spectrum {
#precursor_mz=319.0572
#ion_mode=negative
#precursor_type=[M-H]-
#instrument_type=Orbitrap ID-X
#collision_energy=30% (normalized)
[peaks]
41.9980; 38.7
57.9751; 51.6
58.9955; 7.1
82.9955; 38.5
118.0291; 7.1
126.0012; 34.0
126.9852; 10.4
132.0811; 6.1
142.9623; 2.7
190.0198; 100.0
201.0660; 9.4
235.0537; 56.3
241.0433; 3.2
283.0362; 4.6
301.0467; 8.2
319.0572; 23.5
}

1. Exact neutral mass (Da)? 320.0653
2. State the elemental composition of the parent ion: C15H15N2O2S2-
3. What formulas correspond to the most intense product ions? 301.0467 C15H13N2OS2-; 235.0537 C11H11N2O2S-; 190.0198 C9H6N2OS-; 132.0811 C9H10N-; 126.0012 C5H4NOS-; 82.9955 C4H3S-; 57.9751 CNS-; 41.9980 CNO-
4. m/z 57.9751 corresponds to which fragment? CNS-
5. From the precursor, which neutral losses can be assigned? H2O (water) to 301.0467
6. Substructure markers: 41.9980 = cyanate
7. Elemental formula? C15H16N2O2S2
8. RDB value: 9
9. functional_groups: amide, alcohol, benzene ring, thiophene
10. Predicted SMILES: O=C(NC(=S)N(CCO)Cc1ccccc1)c1cccs1
